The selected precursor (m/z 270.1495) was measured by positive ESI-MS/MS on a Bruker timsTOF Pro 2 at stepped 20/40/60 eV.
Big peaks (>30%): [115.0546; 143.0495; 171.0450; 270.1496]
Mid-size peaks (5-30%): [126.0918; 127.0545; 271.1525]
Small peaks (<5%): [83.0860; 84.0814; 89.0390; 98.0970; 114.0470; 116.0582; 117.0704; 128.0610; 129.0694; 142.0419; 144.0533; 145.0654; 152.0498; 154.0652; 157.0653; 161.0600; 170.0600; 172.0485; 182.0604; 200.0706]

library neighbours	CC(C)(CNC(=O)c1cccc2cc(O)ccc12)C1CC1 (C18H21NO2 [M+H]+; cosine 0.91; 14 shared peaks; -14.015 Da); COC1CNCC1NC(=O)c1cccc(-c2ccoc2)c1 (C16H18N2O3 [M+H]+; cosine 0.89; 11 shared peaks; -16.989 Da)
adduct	[M+H]+
candidate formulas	C17H19NO2 (+2.4 ppm), C9H23N3O4S (+4.8 ppm), C10H24FN3S2 (+9.9 ppm); 16 CHNOPSFCl formulas within 10 ppm
formula	C17H19NO2
fragments	171.0450 C11H7O2+, 157.0653 C11H9O+, 145.0654 C10H9O+, 143.0495 C10H7O+, 127.0545 C10H7+, 126.0918 C7H12NO+, 115.0546 C9H7+, 83.0860 C6H11+
smiles	CC1CCN(C(=O)c2cccc3cc(O)ccc23)C1C
